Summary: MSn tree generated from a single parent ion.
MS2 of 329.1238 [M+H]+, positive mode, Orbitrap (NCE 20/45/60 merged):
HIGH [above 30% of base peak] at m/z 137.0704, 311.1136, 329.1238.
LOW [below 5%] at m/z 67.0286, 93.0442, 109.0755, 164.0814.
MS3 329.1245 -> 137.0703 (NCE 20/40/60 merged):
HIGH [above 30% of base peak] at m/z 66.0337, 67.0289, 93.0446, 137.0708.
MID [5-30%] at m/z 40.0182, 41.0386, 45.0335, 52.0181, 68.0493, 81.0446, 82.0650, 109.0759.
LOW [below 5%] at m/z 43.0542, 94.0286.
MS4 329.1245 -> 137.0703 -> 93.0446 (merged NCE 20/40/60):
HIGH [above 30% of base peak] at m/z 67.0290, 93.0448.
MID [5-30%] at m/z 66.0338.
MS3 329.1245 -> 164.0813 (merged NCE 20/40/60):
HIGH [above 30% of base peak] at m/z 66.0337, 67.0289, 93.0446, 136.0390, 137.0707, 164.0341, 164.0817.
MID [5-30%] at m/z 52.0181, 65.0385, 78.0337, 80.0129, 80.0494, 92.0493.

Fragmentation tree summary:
C16H17N4O4+ -(C8H7NO3)-> C8H10N3O+
1. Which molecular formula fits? C16H16N4O4
2. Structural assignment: c1(N2CCOCC2)cc(C(=O)Nc2ccc3c(c2)OCO3)ncn1
